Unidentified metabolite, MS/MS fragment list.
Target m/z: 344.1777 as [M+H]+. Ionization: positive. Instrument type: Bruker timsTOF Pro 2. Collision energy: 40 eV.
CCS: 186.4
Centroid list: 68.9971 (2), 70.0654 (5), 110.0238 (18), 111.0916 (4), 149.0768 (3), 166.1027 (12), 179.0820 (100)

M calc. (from [M+H]+): 344.1777 - 1.0073 = 343.1704 Da
Accurate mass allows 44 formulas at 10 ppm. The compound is C19H22FN3O2 (+2.4 ppm, 10 rings plus double bonds).
Product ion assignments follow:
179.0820 C9H11N2O2+, loss of C10H12FN
166.1027 C10H13FN+, loss of C9H10N2O2
111.0916 C6H11N2+, loss of C13H12FNO2
70.0654 C4H8N+, loss of C15H15FN2O2; pyrrolinium (proline/pyrrolidine immonium)
Fragment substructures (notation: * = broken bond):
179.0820 *C(=O)c1c(C)nc(C(C)C)[nH]c1=O
166.1027 *N1CCC(c2ccc(F)cc2)C1
70.0654 *C1CCN(*)C1
Best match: Cc1nc(C(C)C)[nH]c(=O)c1C(=O)N1CCC(c2ccc(F)cc2)C1 [C19H22FN3O2]
